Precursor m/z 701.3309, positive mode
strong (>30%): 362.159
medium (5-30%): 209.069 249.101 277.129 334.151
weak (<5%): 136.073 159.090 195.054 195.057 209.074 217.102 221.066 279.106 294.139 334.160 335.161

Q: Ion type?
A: [2M+Na]+
Q: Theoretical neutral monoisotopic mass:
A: 339.1695
Q: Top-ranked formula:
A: C18H21N5O2
Q: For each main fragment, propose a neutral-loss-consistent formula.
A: 362.159 C18H21N5NaO2+; 249.101 C14H14N2NaO+; 209.069 C11H10N2NaO+; 136.073 C6H11NNaO+
Q: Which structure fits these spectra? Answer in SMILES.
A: OC1(Cn2ccnn2)CCCN(Cc2ncc(-c3ccccc3)o2)C1
Q: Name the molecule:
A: 1-[(5-phenyl-1,3-oxazol-2-yl)methyl]-3-[(1H-1,2,3-triazol-1-yl)methyl]piperidin-3-ol
Q: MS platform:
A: Bruker timsTOF Pro 2
Q: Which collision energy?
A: 60 eV
Q: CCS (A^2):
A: 261.2
